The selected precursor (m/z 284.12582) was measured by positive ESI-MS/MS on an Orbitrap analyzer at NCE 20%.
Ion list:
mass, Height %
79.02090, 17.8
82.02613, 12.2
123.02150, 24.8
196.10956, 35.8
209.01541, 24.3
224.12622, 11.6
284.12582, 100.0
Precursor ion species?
[M+Na]+
Possible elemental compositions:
C15H19NO3 (+0.4 ppm), C13H21F2NS (+1.2 ppm), C8H19N7OS (-2.2 ppm), C12H20FNO4 (-4.0 ppm), C9H20N5O2P (+4.4 ppm); 6 CHNOPSFCl formulas within 5 ppm
Top-ranked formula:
C15H19NO3
Precursor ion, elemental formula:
C15H19NNaO3+
Can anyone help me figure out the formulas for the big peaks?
196.10956 C12H15NNa+; 82.02613 C2H5NNaO+
Functional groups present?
carboxylic acid, amide, benzene ring
Top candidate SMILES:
CC(=O)NC1(C(=O)O)CCC(c2ccccc2)CC1
Can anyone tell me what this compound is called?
1-acetamido-4-phenylcyclohexane-1-carboxylic acid
